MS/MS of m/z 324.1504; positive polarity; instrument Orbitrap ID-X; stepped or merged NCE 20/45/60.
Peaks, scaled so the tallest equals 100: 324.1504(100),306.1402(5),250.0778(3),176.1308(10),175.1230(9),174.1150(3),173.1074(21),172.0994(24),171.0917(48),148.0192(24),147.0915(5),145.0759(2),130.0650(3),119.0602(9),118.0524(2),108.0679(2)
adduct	[M+H]+
formula	C19H18FN3O
smiles	C1CCCCN1c1ccccc1NC(=O)c1ccc(C#N)cc1F
